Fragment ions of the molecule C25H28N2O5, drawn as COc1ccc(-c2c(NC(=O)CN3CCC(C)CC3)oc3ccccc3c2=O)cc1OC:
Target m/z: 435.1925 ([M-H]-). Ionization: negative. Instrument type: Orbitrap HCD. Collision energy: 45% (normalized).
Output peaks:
strong (>30%): 161.0467 265.0358 281.0670 [C16H11NO4-] 293.0307 300.1454 [C17H20N2O3-] 308.0539 [C17H10NO5-]
medium (5-30%): 212.0461 238.0615 266.0434 285.1223 [C16H17N2O3-] 296.0905 [C17H14NO4-] 322.0693 [C18H12NO5-]
